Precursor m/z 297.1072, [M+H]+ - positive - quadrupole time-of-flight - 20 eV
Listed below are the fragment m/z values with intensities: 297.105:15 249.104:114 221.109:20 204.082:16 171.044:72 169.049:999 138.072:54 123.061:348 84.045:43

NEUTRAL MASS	296.0995
NEUTRAL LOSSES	CH4S (methanethiol) to 249.104
FORMULA	C14H17FN2O2S
RDBE	7
SMILES	CSCc1cc(F)ccc1CNC(=O)C1CCC(=O)N1
